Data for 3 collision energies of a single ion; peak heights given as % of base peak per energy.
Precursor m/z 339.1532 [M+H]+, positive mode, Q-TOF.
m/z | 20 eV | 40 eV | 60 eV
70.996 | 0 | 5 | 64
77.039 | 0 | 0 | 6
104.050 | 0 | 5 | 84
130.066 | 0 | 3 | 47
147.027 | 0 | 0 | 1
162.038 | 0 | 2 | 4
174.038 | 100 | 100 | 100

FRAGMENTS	174.038 C10H8NS+; 130.066 C9H8N+
FORMULA	C20H22N2OS
SMILES	Cc1ccccc1CC(CO)NCc1cnc(-c2ccccc2)s1
